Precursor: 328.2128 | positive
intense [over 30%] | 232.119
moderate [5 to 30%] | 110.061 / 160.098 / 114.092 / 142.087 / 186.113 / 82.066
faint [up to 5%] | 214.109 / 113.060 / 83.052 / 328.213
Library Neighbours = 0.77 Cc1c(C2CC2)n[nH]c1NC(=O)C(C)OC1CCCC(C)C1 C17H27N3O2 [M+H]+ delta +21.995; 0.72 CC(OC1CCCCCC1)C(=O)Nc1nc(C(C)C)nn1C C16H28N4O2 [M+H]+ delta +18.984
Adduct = [M+H]+
Formula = C17H29NO5
Smiles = COCC1(C(=O)O)CCN(C(=O)C(C)OC2CCCCCC2)C1
Name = 1-[2-(cycloheptyloxy)propanoyl]-3-(methoxymethyl)pyrrolidine-3-carboxylic acid
Instrument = Bruker timsTOF Pro 2
Collision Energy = 20/40/60 eV combined
Ccs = 181.7
